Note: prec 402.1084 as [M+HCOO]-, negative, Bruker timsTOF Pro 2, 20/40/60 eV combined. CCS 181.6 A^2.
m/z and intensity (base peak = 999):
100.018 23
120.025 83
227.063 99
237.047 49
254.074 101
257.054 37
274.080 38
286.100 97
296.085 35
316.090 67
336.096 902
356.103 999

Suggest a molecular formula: C16H15F4N3O2
Functional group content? amide; nitrile; benzene ring; piperidine; trifluoromethyl; aryl fluoride
Tentative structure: CC(=O)NC1CCC(C(F)(F)F)N(C(=O)c2ccc(F)c(C#N)c2)C1
